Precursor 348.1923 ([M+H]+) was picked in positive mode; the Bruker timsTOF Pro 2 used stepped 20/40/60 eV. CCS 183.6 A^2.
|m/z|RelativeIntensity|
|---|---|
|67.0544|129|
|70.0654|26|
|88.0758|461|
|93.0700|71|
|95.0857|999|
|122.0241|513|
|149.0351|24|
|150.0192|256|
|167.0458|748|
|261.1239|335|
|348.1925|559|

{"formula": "C18H25N3O4", "smiles": "N1(C2(C(C)NC(=O)c3ccc(C(=O)O)cn3)CCCC2)CCOCC1"}
